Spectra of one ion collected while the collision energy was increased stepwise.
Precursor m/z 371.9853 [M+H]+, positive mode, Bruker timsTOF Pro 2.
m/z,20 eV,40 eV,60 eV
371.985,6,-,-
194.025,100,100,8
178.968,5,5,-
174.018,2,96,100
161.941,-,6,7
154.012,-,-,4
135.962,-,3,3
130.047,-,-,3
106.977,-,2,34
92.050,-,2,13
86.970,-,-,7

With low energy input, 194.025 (C7H7F3NS+) is the prominent product ion; with high energy input, 174.018 (C7H6F2NS+) is.
1. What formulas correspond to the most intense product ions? 194.025 C7H7F3NS+, 174.018 C7H6F2NS+
2. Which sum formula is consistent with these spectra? C11H9ClF3N3O2S2
3. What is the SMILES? CC(C)(NC(=O)c1snc(O)c1Cl)c1nc(C(F)(F)F)cs1
